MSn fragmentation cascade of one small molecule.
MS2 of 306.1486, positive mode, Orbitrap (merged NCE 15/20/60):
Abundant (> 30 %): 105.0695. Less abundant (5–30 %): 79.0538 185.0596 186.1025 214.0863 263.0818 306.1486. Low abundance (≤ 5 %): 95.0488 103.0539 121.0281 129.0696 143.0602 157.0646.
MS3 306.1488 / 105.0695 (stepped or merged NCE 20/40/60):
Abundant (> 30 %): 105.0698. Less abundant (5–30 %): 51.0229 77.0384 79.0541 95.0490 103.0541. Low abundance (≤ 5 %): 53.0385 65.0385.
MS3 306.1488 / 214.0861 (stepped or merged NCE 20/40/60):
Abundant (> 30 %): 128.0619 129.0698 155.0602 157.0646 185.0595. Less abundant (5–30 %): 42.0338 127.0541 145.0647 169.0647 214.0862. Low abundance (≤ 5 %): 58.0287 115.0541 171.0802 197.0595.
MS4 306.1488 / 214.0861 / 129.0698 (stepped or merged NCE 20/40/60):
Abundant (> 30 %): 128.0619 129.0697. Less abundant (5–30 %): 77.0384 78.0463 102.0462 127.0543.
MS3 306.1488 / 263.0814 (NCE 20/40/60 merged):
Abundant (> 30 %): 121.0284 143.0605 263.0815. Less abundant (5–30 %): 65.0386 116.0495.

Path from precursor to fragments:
C20H20NO2+, minus C12H11NO2 gives C8H9+
C20H20NO2+, minus C7H8 gives C13H12NO2+, minus C3H3NO2 gives C10H9+
1. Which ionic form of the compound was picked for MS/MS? [M+H]+
2. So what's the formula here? C20H19NO2
3. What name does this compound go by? N-(4-methylbenzyl)-2-(1-naphthyloxy)acetamide
4. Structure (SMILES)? Cc1ccc(CNC(=O)COc2cccc3ccccc23)cc1
